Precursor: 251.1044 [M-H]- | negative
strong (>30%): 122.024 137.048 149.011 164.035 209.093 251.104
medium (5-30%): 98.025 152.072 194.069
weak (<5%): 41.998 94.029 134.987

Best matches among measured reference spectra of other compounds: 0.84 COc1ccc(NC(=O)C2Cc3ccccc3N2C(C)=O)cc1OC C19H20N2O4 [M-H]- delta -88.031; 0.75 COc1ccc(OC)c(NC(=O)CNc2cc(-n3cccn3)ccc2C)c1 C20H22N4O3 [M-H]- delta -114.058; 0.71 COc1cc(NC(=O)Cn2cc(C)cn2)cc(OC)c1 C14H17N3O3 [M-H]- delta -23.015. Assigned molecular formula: C12H16N2O4. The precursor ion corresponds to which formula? C12H15N2O4-. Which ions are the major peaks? 209.093 C10H13N2O3-, 194.069 C9H10N2O3-, 164.035 C8H6NO3-, 152.072 C8H10NO2-, 137.048 C7H7NO2-, 98.025 C4H4NO2-, 41.998 CNO-. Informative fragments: 41.998 = cyanate. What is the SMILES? COc1ccc(OC)c(NC(=O)CNC(C)=O)c1. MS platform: Orbitrap ID-X. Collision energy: NCE 20/30/60 merged.
